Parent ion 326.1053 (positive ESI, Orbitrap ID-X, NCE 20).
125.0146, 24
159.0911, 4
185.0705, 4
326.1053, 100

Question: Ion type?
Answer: [M+H]+
Question: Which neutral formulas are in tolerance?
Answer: C13H21F2NO2S2 (-0.5 ppm), C18H16ClN3O (-0.5 ppm), C9H20N5O4PS (+2.0 ppm); 26 CHNOPSFCl formulas within 5 ppm
Question: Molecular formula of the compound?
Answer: C18H16ClN3O
Question: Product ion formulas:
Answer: 185.0705 C11H9N2O+; 159.0911 C10H11N2+; 125.0146 C7H6Cl+
Question: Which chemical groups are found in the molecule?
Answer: amide; benzene ring; pyrazole; aryl chloride
Question: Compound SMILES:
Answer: Cc1cc(C(=O)NCc2ccc(Cl)cc2)n(-c2ccccc2)n1
Question: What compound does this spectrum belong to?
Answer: N-[(4-CHLOROPHENYL)METHYL]-3-METHYL-1-PHENYL-1H-PYRAZOLE-5-CARBOXAMIDE
